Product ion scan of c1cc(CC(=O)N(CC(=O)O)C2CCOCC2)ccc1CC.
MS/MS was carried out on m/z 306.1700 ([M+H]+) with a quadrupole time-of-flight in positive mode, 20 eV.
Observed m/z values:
mz = np.array([160.097,119.086,88.040,222.113,114.092,306.171])
intensity = np.array([1000,319,77,37,36,34])
annotation = ["C7H14NO3+","C9H11+","C3H6NO2+","C12H16NO3+","C6H12NO+","C17H24NO4+"]
